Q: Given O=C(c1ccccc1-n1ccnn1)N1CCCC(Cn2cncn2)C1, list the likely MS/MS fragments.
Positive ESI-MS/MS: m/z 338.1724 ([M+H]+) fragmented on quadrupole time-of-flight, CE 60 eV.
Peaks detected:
strong (>30%): 116.0502
medium (5-30%): 77.0391 89.0390 104.0265 144.0453
weak (<5%): 76.0317 81.0699 91.0538
CCS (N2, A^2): 171.1
